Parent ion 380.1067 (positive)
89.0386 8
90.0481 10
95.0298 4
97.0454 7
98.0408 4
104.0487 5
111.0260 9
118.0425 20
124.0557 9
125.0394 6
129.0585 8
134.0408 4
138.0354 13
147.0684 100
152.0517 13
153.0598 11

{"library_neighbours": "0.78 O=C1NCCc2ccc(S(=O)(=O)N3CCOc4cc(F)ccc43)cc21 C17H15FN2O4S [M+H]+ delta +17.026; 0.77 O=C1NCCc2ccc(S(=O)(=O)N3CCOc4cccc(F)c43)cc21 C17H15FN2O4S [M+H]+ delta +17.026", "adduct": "[M+NH4]+", "formula": "C17H15FN2O4S", "precursor_ion": "C17H19FN3O4S+", "fragments": "152.0517 C8H10NS+; 147.0684 C9H9NO+; 138.0354 C7H5FNO+; 124.0557 C7H7FN+; 111.0260 C6H7S+", "smiles": "O=C1NCCc2ccc(S(=O)(=O)N3CCOc4ccc(F)cc43)cc21", "name": "7-[(6-fluoro-3,4-dihydro-2H-1,4-benzoxazin-4-yl)sulfonyl]-1,2,3,4-tetrahydroisoquinolin-1-one", "instrument": "Bruker timsTOF Pro 2", "collision_energy": "60 eV", "ccs": "181.5"}
